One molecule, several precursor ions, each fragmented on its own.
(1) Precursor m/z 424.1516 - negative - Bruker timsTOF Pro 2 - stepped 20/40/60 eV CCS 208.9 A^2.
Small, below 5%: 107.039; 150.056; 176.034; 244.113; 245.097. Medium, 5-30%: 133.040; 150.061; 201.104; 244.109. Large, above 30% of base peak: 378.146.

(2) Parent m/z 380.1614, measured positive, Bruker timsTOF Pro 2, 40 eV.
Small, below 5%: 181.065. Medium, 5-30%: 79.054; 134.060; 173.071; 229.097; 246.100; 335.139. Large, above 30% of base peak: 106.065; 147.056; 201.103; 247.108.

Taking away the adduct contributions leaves 379.1534 from 424.1516 as [M+HCOO]-, 379.1541 from 380.1614 as [M+H]+.
Question: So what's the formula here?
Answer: C21H21N3O4
Question: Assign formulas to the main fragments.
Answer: from the [M+HCOO]- precursor, 378.146 C21H20N3O4-, 244.109 C13H14N3O2-, 201.104 C12H13N2O-, 150.056 C8H8NO2-, 133.040 C7H5N2O-
Question: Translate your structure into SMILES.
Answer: C(OC(=O)C1CCN(c2nc3ccccc3o2)CC1)(C(N)=O)c1ccccc1
